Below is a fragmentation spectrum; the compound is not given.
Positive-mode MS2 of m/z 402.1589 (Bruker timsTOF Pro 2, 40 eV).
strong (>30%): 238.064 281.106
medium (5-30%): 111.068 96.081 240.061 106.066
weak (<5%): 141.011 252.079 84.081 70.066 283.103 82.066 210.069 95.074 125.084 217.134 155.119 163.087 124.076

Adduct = [M+H]+
Neutral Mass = 401.1506
Fragments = 281.106 C14H18ClN2O2+; 238.064 C12H13ClNO2+; 111.068 C6H9NO+; 106.066 C7H8N+; 96.081 C6H10N+
Diagnostic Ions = 84.081 = tetrahydropyridinium (piperidine type)
Formula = C21H24ClN3O3
Rdbe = 11
Groups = amide, tertiary amine, benzene ring, piperidine, aryl chloride
Name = 2-(4-chlorophenoxy)-N-{1-[(phenylcarbamoyl)methyl]piperidin-4-yl}acetamide
Smiles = c1(Cl)ccc(OCC(=O)NC2CCN(CC(=O)Nc3ccccc3)CC2)cc1
